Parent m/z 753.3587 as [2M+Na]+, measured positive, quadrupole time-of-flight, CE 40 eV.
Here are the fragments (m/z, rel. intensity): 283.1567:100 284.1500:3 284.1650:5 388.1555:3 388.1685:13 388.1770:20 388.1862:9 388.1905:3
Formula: C20H23N5O2
Smiles: Cc1cc(CN2CCN(C(=O)c3cnn(-c4ccccc4C)c3)CC2)no1
